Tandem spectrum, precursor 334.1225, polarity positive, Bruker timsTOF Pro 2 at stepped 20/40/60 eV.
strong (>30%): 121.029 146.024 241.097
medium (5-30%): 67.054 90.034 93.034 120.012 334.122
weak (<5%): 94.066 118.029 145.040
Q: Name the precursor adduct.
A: [M+H]+
Q: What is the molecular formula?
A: C16H19N3O3S
Q: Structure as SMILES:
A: CS(C)(=O)=NC(=O)c1ccc(NC(=O)C2(C#N)CCCC2)cc1
